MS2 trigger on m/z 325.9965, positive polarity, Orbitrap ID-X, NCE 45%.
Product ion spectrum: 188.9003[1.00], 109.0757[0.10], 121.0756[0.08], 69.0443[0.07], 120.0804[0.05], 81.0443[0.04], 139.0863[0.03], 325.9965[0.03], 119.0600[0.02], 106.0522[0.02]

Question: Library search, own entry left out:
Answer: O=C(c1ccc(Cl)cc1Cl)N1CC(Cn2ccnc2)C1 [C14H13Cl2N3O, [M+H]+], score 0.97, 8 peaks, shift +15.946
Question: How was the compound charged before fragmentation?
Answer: [M+H]+
Question: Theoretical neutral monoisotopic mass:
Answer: 324.9884
Question: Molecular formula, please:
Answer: C12H12BrN3OS
Question: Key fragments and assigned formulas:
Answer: 188.9003 C5H2BrOS+; 121.0756 C7H9N2+; 109.0757 C6H9N2+; 81.0443 C4H5N2+; 69.0443 C3H5N2+
Question: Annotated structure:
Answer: O=C(c1cc(Br)cs1)N1CC(Cn2ccnc2)C1
